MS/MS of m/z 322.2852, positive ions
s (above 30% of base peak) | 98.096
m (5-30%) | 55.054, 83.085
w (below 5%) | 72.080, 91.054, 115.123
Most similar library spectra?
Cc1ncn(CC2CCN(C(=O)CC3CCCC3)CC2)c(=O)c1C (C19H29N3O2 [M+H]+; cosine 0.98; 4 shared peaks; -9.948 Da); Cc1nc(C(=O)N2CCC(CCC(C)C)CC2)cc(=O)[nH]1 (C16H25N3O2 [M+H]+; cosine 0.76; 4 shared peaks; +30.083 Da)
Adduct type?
[M+H]+
Deduce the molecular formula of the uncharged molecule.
C19H35N3O
Composition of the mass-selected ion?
C19H36N3O+
Q: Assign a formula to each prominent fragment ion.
98.096 C6H12N+; 83.085 C6H11+; 55.054 C4H7+
Groups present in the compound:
amide, tertiary amine, piperidine, piperazine
What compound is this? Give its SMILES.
CC1CN(C)CCN1CC1CCN(C(=O)CC2CCCC2)CC1
Instrument:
Orbitrap ID-X
Energy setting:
60% (normalized)
